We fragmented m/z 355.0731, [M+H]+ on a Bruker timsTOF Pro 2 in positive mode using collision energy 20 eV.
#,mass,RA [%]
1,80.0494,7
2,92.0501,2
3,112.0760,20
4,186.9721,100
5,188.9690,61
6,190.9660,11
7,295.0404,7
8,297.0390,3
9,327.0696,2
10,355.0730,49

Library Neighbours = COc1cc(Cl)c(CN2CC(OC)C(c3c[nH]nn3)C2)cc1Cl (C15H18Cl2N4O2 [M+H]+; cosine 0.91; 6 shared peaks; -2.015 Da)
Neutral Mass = 354.0650
Formula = C15H16Cl2N4O2
Rdbe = 9
Groups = amide, methoxy, benzene ring, pyrrolidine, aryl chloride
Name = 4-[(3S,4S)-1-(2,3-dichloro-4-methylbenzoyl)-4-methoxypyrrolidin-3-yl]-1H-1,2,3-triazole
Smiles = COC1CN(C(=O)c2ccc(C)c(Cl)c2Cl)CC1c1c[nH]nn1
